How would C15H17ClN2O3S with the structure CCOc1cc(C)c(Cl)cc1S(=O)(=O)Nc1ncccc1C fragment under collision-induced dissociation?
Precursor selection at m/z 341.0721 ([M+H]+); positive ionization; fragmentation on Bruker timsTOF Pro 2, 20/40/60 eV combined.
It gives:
minor (<5%) | 212.0940
intermediate (5-30%) | 80.0496 [C5H6N+], 112.0076, 77.0387 [C6H5+], 97.0109, 107.0606 [C6H7N2+], 113.0151 [C6H6Cl+], 99.0003, 81.0574, 233.0034 [C9H10ClO3S+], 91.0418 [C6H5N+]
dominant (>30%) | 341.0725 [C15H18ClN2O3S+], 188.9776 [C7H6ClO2S+], 108.0685 [C6H8N2+], 160.9827 [C6H6ClOS+]
Collision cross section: 174.6
